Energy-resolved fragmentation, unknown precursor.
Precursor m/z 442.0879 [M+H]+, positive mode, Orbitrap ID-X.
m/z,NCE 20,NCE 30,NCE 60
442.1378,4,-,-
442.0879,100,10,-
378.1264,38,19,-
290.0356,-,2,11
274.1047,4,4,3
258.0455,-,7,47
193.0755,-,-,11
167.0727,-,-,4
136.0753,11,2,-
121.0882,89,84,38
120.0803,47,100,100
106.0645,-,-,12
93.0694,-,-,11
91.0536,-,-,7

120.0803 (C8H10N+) becomes the base peak at high energy, while 442.0879 (C21H20N3O4S2+) holds that role at low energy.
{"fragments": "378.1264 C21H20N3O2S+; 258.0455 C13H10N2O2S+; 193.0755 C13H9N2+; 121.0882 C8H11N+; 120.0803 C8H10N+; 106.0645 C7H8N+; 93.0694 C7H9+", "formula": "C21H19N3O4S2", "smiles": "Cc1ccc(C)c(NS(=O)(=O)c2ccc(NC3=NS(=O)(=O)c4ccccc43)cc2)c1", "name": "N-(2,5-dimethylphenyl)-4-[(1,1-dioxido-1,2-benzisothiazol-3-yl)amino]benzenesulfonamide"}
